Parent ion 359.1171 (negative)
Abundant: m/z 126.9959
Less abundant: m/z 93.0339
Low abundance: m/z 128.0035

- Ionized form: [M-H]-
- Formula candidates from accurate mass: C19H21ClN2O3 (+0.9 ppm), C15H22FN2O5P (-1.8 ppm), C18H18F2N4S (+6.5 ppm); 98 CHNOPSFCl formulas within 10 ppm
- Deduce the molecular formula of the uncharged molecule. C19H21ClN2O3
- What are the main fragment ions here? 126.9959 C6H4ClO-, 93.0339 C6H5O-
- double_bond_equivalents: 10
- Suggested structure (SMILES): O=C(c1ccccc1O)N1CCN(CCOc2ccc(Cl)cc2)CC1
- Instrument: Bruker timsTOF Pro 2
- Which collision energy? 60 eV
- Collision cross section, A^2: 192.2
